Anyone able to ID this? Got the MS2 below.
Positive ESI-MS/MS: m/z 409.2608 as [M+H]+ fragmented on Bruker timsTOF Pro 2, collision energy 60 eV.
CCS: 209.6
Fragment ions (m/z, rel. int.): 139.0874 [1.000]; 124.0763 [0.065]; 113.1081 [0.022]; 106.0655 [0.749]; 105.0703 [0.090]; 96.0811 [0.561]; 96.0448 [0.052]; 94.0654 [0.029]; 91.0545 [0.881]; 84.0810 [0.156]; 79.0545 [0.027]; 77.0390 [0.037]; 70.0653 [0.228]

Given [M+H]+, one obtains M = 409.2608 - 1.0073 = 408.2535 Da.
With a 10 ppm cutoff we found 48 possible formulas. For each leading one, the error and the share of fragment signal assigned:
C21H33FN4O3 -0.4 ppm, 100%
C22H37N2O3P -1.6 ppm, 100%
C24H32N4O2 +2.4 ppm, 100%
Result: C24H32N4O2 (+2.4 ppm, RDBE 11). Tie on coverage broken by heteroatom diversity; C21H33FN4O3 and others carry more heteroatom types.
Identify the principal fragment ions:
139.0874 C7H11N2O+, loss of C17H22N2O
124.0763 C7H10NO+, loss of C17H23N3O
106.0655 C7H8N+, loss of C17H25N3O2
96.0811 C6H10N+, loss of C18H23N3O2
96.0448 C5H6NO+, loss of C19H27N3O
91.0545 C7H7+, loss of C17H26N4O2; benzyl/tropylium
84.0810 C5H10N+, loss of C19H23N3O2; tetrahydropyridinium (piperidine type)
77.0390 C6H5+, loss of C18H28N4O2; phenyl
70.0653 C4H8N+, loss of C20H25N3O2
Which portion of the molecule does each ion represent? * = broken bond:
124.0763 *C(=O)CN1CCC(*)CC1
106.0655 *NC(*)c1ccccc1
96.0811 *CN1CCC(*)CC1
96.0448 *C(=O)NC(*)C(C)C
What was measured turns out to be CC(C)C(NC(=O)NC1CCN(CC(=O)Nc2ccccc2)CC1)c1ccccc1, i.e. C24H32N4O2.
